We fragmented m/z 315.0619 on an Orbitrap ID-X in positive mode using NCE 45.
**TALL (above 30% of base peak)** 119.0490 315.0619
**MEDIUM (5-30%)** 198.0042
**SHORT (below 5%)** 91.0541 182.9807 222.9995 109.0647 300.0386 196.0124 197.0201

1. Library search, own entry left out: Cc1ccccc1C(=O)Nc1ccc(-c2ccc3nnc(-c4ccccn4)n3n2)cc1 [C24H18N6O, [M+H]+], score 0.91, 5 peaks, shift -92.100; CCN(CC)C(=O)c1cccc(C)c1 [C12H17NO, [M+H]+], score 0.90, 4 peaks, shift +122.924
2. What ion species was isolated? [M+H]+
3. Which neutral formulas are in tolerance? C16H14N2OS2 (-0.4 ppm), C12H11FN2O7 (-1.3 ppm), C8H8ClFN10O (-2.8 ppm), C18H15ClOS (+4.5 ppm); 40 CHNOPSFCl formulas within 5 ppm
4. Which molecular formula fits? C16H14N2OS2
5. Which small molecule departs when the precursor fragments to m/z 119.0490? C8H8N2S2
6. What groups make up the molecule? amide; thioether; benzene ring; thiazole
7. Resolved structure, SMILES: c1cccc(C)c1C(=O)Nc1ccc2nc(SC)sc2c1
